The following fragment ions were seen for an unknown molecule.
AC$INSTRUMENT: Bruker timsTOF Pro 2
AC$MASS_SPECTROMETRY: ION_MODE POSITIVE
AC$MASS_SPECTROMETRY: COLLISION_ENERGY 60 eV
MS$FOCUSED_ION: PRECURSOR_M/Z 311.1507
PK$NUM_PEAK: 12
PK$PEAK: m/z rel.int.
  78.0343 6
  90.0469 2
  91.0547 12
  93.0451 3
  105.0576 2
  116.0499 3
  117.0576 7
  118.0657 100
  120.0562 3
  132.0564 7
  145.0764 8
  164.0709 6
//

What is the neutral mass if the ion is [M+H]+? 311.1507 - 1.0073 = 310.1434 Da.
Taking C17H18N4O2 from the 31 candidates at 10 ppm (+1.4 ppm error, RDBE 11).
Explaining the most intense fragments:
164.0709 C9H10NO2+, loss of C8H9N3
132.0564 C7H6N3+, loss of C10H13NO2
118.0657 C8H8N+, loss of C9H11N3O2
117.0576 C8H7N+, loss of C9H12N3O2
91.0547 C7H7+, loss of C10H12N4O2; benzyl/tropylium
Candidate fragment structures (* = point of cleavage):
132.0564 *Cc1nnc2ccccn12
118.0657 *CNc1ccc(C*)cc1
117.0576 *CNc1ccc(C*)cc1
91.0547 *Cc1ccc(*)cc1
Structure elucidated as CCOC(=O)CNc1ccc(Cc2nnc3ccccn23)cc1; its formula is C17H18N4O2.
